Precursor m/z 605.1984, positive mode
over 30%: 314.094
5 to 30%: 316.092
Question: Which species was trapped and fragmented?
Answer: [2M+Na]+
Question: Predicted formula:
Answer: C14H17N3O2S
Question: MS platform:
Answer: Bruker timsTOF Pro 2
Question: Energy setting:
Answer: stepped 20/40/60 eV
Question: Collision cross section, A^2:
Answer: 247.9
